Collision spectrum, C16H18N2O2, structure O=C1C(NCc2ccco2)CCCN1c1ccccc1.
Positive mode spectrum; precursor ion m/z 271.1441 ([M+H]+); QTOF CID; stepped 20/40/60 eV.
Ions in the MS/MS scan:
[81.0344, 1.00] <C5H5O+>; [271.1454, 0.36] <C16H19N2O2+>; [146.0971, 0.27] <C10H12N+>; [203.1185, 0.26] <C12H15N2O+>; [253.1333, 0.12] <C16H17N2O+>; [174.0920, 0.07] <C11H12NO+>; [150.0924, 0.05] <C9H12NO+>; [191.1193, 0.05] <C11H15N2O+>; [226.1239, 0.04] <C15H16NO+>; [243.1508, 0.03] <C15H19N2O+>; [175.1241, 0.03] <C11H15N2+>; [173.1083, 0.03] <C11H13N2+>; [176.1089, 0.03] <C11H14NO+>; [254.1183, 0.03] <C16H16NO2+>; [189.1051, 0.03] <C11H13N2O+>; [97.0524, 0.03] <C5H7NO+>
CCS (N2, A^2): 230.8
